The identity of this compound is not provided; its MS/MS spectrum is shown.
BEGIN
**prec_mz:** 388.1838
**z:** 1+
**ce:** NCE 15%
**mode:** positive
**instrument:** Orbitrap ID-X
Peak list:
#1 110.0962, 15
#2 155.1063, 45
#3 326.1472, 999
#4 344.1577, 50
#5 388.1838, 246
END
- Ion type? [M+H]+
- Formula: C18H24F3N3O3
- Proposed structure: CC1(C2CCCN(C(=O)Cn3nc(C(F)(F)F)c4c3CCC4)C2)OCCO1
